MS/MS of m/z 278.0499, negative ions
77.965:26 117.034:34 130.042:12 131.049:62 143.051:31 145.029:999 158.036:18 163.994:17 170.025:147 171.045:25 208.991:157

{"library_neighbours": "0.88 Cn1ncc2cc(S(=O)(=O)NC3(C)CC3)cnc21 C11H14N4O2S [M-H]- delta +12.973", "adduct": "[M-H]-", "candidate_formulas": "C13H13NO4S (+2.3 ppm), C11H15F2NOS2 (+3.1 ppm), C11H10FN5OS (-6.6 ppm); 33 CHNOPSFCl formulas within 10 ppm", "formula": "C13H13NO4S", "precursor_ion": "C13H12NO4S-", "fragments": "208.991 C9H5O4S-; 145.029 C9H5O2-; 117.034 C8H5O-", "smiles": "CC1(NS(=O)(=O)c2ccc3oc(=O)ccc3c2)CC1", "instrument": "Bruker timsTOF Pro 2", "collision_energy": "40 eV", "ccs": "168.3"}
